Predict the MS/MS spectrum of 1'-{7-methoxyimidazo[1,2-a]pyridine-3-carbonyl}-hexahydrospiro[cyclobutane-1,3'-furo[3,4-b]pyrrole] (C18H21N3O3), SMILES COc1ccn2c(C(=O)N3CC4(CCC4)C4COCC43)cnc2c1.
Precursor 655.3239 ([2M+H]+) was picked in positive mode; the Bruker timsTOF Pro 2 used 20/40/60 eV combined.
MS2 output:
151.112 15
163.048 28
198.056 22
309.124 4
326.150 100
CCS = 241.3
